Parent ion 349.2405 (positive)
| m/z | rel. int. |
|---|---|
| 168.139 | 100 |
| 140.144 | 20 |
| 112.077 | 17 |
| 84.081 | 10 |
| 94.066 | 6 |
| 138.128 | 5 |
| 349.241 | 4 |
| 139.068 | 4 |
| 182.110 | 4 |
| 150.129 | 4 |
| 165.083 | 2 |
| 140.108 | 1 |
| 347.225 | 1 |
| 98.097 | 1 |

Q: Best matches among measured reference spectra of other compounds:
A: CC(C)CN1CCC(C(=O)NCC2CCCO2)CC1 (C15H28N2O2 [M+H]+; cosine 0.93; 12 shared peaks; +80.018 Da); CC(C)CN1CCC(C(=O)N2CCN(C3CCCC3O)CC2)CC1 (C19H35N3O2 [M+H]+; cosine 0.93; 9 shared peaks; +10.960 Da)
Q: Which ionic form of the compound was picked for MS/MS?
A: [M+H]+
Q: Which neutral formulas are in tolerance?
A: C19H29FN4O (+2.0 ppm), C9H27F3N10O (+3.1 ppm), C11H28N10O3 (-3.9 ppm), C22H28N4 (+5.2 ppm), C19H34F2OS (+9.7 ppm); 20 CHNOPSFCl formulas within 10 ppm
Q: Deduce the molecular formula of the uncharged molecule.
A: C19H29FN4O
Q: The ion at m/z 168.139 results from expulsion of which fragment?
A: C9H12FN3
Q: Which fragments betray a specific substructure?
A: 84.081 = tetrahydropyridinium (piperidine type)
Q: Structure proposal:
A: C1CN(C(=O)C2CCN(CC(C)C)CC2)CCN1c1ccc(F)cn1
Q: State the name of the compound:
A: 1-(5-fluoropyridin-2-yl)-4-[1-(2-methylpropyl)piperidine-4-carbonyl]piperazine
Q: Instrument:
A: Bruker timsTOF Pro 2
Q: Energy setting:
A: 40 eV
Q: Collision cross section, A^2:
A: 188.6
